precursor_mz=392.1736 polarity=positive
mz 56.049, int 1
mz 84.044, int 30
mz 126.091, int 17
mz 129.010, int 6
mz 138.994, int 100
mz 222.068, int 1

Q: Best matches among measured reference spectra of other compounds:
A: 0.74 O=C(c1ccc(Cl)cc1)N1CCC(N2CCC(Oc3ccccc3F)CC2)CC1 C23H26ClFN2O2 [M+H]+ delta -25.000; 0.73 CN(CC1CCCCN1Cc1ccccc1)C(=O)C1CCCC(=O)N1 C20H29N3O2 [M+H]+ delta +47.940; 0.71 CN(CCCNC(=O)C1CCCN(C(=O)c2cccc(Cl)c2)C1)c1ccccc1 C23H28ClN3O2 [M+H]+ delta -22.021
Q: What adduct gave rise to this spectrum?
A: [M+H]+
Q: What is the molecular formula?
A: C20H26ClN3O3
Q: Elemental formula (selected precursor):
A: C20H27ClN3O3+
Q: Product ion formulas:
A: 138.994 C7H4ClO+, 126.091 C7H12NO+, 84.044 C4H6NO+
Q: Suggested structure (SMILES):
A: CC(C)N1CC(NC(=O)C2CCCN(C(=O)c3ccc(Cl)cc3)C2)CC1=O
Q: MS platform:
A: Orbitrap ID-X
Q: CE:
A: NCE 60%
